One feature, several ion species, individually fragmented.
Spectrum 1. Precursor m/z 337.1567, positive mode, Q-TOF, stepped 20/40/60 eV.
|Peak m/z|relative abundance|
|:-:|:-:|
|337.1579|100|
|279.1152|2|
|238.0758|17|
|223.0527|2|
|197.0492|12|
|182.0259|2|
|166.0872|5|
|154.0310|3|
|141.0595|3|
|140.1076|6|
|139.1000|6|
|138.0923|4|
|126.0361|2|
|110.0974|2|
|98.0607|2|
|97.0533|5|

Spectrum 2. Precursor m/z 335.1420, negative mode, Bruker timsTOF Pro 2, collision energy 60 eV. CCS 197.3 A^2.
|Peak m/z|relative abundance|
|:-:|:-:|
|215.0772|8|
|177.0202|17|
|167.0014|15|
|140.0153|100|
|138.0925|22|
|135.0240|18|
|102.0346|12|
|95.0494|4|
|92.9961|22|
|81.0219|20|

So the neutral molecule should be 336.1494 from 337.1567 as [M+H]+, 336.1493 from 335.1420 as [M-H]-.
Which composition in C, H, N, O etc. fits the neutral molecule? C17H21FN2O4. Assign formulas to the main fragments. from the [M+H]+ precursor, 238.0758 C11H11FN2O3+, 140.1076 C8H14NO+, 139.1000 C8H13NO+, 97.0533 C5H7NO+. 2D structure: COc1cc(OC)c(F)cc1NC(=O)c1oc(CC(C)C)nc1C.
